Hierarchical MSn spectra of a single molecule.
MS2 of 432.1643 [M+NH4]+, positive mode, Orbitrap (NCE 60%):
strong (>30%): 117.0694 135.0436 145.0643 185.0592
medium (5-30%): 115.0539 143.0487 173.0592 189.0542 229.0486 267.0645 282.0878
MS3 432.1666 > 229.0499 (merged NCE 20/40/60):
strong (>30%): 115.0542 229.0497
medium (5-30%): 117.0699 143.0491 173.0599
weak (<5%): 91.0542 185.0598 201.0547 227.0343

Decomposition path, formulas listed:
C22H26NO8+ -(C9H17NO4)-> C13H9O4+
Identify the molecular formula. C22H22O8. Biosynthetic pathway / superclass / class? Shikimates and Phenylpropanoids / Lignans / Arylnaphthalene and aryltetralin lignans. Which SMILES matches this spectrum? C12C(=O)OCC1C(O)c1cc3c(cc1C2c1cc(OC)c(OC)c(OC)c1)OCO3. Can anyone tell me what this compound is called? podophyllotoxin. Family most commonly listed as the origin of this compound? Berberidaceae.
